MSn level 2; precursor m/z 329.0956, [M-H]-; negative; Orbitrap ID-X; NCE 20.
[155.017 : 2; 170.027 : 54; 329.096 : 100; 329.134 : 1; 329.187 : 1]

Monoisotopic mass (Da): 330.1038
Possible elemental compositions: C12H19ClN6OS (-0.2 ppm), C11H19N6O2PS (+0.3 ppm), C12H18F4N2O2S (+1.1 ppm), C18H19O4P (+2.4 ppm), C17H18N2O3S (-2.8 ppm); 39 CHNOPSFCl formulas within 5 ppm
What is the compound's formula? C17H18N2O3S
Top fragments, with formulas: 170.027 C7H8NO2S-
Identify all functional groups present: lactam, sulfonamide, benzene ring
Translate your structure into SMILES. N1(c2ccccc2)CC(NS(=O)(=O)c2ccc(C)cc2)CC1=O
